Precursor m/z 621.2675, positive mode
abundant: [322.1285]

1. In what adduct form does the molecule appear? [2M+Na]+
2. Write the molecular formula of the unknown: C15H17N5O2
3. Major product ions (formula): 322.1285 C15H17N5NaO2+
4. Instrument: Bruker timsTOF Pro 2
5. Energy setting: 60 eV
6. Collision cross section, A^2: 239.1
